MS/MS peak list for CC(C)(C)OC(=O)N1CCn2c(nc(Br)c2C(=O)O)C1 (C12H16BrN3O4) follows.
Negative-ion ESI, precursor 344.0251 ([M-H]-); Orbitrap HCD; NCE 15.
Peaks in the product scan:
{"peak_mz": [73.0659,78.9192,117.0559,133.0509,185.9674,186.9515,195.9517,197.9675,213.9623,225.9624,300.0355,344.0253], "RelativeIntensity": [4.3,6.5,15.8,4.3,7.4,6.7,6.7,60.3,71.2,16.2,100.0,33.7], "ann": ["C4H9O-","Br-","","","C5H5BrN3-","C5H4BrN2O-","C6H3BrN3-","C6H5BrN3-","C6H5BrN3O-","C7H5BrN3O-","C11H15BrN3O2-","C12H15BrN3O4-"]}
